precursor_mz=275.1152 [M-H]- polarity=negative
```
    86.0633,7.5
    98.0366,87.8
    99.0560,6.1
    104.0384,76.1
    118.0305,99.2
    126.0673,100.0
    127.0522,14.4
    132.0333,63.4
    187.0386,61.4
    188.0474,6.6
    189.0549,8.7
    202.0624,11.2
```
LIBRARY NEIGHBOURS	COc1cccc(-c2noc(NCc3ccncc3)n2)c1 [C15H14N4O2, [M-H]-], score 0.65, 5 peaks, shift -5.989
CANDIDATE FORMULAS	C13H16N4O3 (+0.9 ppm), C10H20ClF3N2O (+3.1 ppm), C8H17ClN8O (+4.0 ppm), C12H20O7 (+5.7 ppm), C12H21ClN2O3 (-5.8 ppm); 17 CHNOPSFCl formulas within 10 ppm
FORMULA	C13H16N4O3
FRAGMENTS	202.0624 C10H8N3O2-, 132.0333 C7H4N2O-, 98.0366 C3H4N3O-
SMILES	c1(OC)cccc(-c2noc(NCC(=O)NCC)n2)c1
NAME	N-ethyl-2-{[3-(3-methoxyphenyl)-1,2,4-oxadiazol-5-yl]amino}acetamide
INSTRUMENT	Bruker timsTOF Pro 2
COLLISION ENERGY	40 eV
CCS	171.7
